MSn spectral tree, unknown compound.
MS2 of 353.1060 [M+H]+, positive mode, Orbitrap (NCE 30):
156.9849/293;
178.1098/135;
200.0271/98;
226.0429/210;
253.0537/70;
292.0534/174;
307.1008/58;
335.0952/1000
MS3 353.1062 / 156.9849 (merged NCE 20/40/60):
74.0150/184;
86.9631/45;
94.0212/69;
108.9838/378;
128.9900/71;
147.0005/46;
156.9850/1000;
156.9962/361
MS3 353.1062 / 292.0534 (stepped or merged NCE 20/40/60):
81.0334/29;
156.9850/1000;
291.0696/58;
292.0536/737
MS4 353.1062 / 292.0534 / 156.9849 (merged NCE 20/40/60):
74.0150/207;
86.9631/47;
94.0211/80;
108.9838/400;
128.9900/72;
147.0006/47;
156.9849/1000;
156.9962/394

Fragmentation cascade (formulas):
C17H19ClFN2O3+, minus C10H16N2O2 gives C7H3ClFO+
C17H19ClFN2O3+, minus C2H7NO gives C15H12ClFNO2+, minus C8H9NO gives C7H3ClFO+
State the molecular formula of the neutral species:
C17H18ClFN2O3
Structure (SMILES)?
O=C(c1c(F)cccc1Cl)N1CCN(CC(O)c2ccco2)CC1
